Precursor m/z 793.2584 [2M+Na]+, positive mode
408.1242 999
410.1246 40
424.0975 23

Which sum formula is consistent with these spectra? C21H23NO4S. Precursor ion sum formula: C42H46N2NaO8S2+. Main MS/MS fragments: 408.1242 C21H23NNaO4S+. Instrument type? Bruker timsTOF Pro 2. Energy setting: 20 eV. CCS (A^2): 260.0.
